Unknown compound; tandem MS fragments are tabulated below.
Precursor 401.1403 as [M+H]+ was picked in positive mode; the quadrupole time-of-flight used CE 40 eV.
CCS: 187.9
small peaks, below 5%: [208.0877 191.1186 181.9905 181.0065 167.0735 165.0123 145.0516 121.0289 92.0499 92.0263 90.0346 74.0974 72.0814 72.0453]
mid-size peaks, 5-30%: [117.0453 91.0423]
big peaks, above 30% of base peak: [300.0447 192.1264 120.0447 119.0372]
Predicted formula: C18H20N6O3S
functional_groups: amide; aniline nitrogen; sulfonamide; benzene ring
Candidate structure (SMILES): CCN(CC)C(=O)c1ccc(NS(=O)(=O)c2cccc(-n3cnnn3)c2)cc1
